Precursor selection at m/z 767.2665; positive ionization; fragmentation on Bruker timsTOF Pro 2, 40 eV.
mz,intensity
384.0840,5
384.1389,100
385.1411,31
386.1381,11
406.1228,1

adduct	[2M+H]+
formula	C20H21N3O3S
